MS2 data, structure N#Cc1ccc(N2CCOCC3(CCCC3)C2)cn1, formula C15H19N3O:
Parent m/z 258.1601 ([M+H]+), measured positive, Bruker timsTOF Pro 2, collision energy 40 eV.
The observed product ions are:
strong (>30%): 119.0485 119.0612 [C7H7N2+] 146.0724 [C8H8N3+] 258.1610 [C15H20N3O+]
medium (5-30%): 105.0458 [C6H5N2+] 120.0584 132.0572 [C7H6N3+] 160.0879 [C9H10N3+]
Ion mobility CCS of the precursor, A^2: 164.4
